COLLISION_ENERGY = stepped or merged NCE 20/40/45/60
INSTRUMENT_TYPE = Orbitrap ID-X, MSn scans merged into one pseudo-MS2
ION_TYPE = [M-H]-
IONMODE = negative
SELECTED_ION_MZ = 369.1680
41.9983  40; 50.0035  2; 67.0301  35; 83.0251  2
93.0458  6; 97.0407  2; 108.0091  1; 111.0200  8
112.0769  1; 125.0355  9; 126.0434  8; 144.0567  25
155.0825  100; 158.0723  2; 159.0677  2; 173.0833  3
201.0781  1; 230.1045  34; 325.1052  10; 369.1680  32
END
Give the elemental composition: C18H22N6O3
Key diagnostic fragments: 41.9983 = cyanate
What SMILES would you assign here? CCC1(CC)NC(=O)N(CC(=O)NCc2ccnc(-n3ccnc3)c2)C1=O
Proper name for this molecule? 2-(4,4-diethyl-2,5-dioxoimidazolidin-1-yl)-N-{[2-(1H-imidazol-1-yl)pyridin-4-yl]methyl}acetamide
